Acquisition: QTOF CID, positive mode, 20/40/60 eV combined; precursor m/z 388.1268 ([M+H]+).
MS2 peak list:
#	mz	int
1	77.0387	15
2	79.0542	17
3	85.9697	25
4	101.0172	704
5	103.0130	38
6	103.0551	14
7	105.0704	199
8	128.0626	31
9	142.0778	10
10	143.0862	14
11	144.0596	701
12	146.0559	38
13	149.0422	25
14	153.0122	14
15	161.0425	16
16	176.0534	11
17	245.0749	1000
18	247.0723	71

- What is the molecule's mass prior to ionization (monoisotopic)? 387.1188
- PRECURSOR_FORMULA: C18H22N5OS2+
- Peak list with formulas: 245.0749 C13H13N2OS+; 144.0596 C5H10N3S+; 101.0172 C3H5N2S+
- Peak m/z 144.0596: C5H10N3S+
- Assign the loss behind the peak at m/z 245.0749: C5H9N3S
- Composition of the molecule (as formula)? C18H21N5OS2
- rdbe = 11
- Which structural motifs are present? urea, benzene ring, thiazole
- Tentative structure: Cc1cccc(Cc2sc(NC(=O)N(C)Cc3nnc(C)s3)nc2C)c1
